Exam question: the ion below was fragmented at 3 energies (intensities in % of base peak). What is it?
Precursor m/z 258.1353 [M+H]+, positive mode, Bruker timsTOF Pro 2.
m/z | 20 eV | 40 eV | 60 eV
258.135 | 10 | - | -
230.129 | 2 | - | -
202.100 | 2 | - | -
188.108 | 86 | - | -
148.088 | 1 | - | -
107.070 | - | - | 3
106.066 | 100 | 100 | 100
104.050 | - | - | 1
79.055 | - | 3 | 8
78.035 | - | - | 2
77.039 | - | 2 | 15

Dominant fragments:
188.108 C12H14NO+; 106.066 C7H8N+; 77.039 C6H5+
Molecular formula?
C13H15N5O
Proposed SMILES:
O=C(Nc1ccc(Cc2nnn[nH]2)cc1)C1CCC1
